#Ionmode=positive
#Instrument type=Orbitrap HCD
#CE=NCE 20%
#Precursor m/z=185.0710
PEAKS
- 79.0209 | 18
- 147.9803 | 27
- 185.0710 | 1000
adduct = [M+H-H2O]+
neutral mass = 202.0742
candidate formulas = C11H10N2O2 (+0.3 ppm), C8H14ClF3 (+3.3 ppm), C6H11ClN6 (+4.5 ppm); 4 CHNOPSFCl formulas within 5 ppm
formula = C11H10N2O2
